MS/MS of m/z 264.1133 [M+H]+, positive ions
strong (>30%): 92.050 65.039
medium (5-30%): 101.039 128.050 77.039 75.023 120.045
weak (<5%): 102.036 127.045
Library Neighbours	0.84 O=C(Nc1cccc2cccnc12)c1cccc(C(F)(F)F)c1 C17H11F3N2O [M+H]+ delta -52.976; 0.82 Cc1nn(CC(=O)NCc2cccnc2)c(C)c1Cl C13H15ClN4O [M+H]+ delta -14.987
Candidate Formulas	C16H13N3O (+0.6 ppm), C8H14F5N3O (+1.2 ppm), C13H14FN3O2 (-3.7 ppm), C8H17F4N3S (-7.3 ppm), C9H18N3O4P (+9.6 ppm); 15 CHNOPSFCl formulas within 10 ppm
Formula	C16H13N3O
Fragments	128.050 C9H6N+; 120.045 C7H6NO+; 102.036 C7H4N+; 92.050 C6H6N+; 77.039 C6H5+; 75.023 C6H3+
Diagnostic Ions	77.039 = phenyl
Smiles	Cc1ccc(C(=O)Nc2cccc3cccnc23)cn1
Instrument	Bruker timsTOF Pro 2
Collision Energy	60 eV
Ccs	159.5
